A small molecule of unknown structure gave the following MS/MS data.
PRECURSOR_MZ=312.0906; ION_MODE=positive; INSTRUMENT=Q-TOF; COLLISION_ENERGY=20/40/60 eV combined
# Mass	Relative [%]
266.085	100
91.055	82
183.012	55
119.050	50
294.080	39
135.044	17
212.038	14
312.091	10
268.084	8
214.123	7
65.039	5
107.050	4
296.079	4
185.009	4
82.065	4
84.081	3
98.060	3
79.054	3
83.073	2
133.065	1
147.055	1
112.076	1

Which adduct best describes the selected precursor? [M+H]+. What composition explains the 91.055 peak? C7H7+. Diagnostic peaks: 91.055 = benzyl/tropylium; 84.081 = tetrahydropyridinium (piperidine type). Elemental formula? C14H17NO5S. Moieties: carboxylic acid; sulfonamide; benzene ring; piperidine. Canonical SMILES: O=C(O)C1CCCN(S(=O)(=O)c2cccc3c2OCC3)C1.
